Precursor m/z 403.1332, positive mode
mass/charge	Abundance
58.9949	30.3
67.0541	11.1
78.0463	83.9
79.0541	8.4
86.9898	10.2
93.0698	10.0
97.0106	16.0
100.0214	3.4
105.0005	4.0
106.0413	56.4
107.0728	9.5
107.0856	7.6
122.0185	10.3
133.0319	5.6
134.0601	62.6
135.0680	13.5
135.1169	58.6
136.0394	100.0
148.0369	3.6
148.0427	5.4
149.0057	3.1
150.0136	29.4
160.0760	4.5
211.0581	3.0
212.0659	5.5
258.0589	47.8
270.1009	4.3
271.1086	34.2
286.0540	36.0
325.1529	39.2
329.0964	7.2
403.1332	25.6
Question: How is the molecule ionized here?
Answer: [M+H]+
Question: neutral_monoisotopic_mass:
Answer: 402.1249
Question: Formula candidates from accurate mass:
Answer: C17H29ClF2O2S2 (-1.6 ppm), C20H22N2O5S (+2.4 ppm), C15H20ClF5N4O (+3.3 ppm), C16H26F3O4PS (+4.4 ppm), C11H24F5N4O2PS (-4.6 ppm); 89 CHNOPSFCl formulas within 5 ppm
Question: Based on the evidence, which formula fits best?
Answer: C20H22N2O5S
Question: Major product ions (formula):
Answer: 258.0589 C14H12NO2S+; 136.0394 C7H6NO2+; 134.0601 C8H8NO+; 106.0413 C7H6O+; 78.0463 C6H6+
Question: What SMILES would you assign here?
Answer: CCOC(=O)C1CSC(Cc2ccc(OCc3ccc([N+](=O)[O-])cc3)cc2)N1
Question: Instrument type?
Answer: Orbitrap ID-X
Question: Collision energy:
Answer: stepped or merged NCE 20/30/60
